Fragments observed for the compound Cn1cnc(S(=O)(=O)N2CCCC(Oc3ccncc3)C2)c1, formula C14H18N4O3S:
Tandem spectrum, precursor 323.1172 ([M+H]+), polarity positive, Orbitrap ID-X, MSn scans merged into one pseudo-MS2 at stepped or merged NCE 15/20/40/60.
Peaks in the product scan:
ProductMz = 42.0338, 68.0494, 81.0447, 83.0728, 145.0067, 163.0171, 174.0333, 228.0802
abundance = 27, 12, 23, 21, 12, 64, 12, 100
assignment = C2H4N+, C4H6N+, C4H5N2+, C5H9N+, C4H5N2O2S+, -, C5H8N3O2S+, C9H14N3O2S+
